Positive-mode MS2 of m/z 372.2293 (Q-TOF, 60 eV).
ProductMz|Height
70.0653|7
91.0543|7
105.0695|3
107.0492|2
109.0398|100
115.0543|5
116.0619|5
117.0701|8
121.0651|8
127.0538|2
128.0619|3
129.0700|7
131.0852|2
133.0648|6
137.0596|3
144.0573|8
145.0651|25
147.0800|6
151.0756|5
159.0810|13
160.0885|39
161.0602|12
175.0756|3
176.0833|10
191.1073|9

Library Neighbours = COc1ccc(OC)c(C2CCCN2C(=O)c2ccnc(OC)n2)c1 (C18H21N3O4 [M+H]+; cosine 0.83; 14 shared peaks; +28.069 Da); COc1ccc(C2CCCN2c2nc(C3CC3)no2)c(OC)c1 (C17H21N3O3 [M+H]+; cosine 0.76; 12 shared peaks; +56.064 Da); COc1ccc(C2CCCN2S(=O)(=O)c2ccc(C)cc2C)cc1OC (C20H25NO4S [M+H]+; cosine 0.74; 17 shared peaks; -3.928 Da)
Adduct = [M+H]+
Candidate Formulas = C21H29N3O3 (+3.0 ppm), C21H29F4N (-4.3 ppm), C26H29NO (-7.8 ppm); 42 CHNOPSFCl formulas within 10 ppm
Formula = C21H29N3O3
Fragments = 160.0885 C9H10N3+; 145.0651 C10H9O+; 109.0398 C5H5N2O+
Diagnostic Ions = 70.0653 = pyrrolinium (proline/pyrrolidine immonium)
Smiles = N1(C(=O)c2cc(C)n(C(C)(C)C)n2)CCCC1c1ccc(OC)c(OC)c1
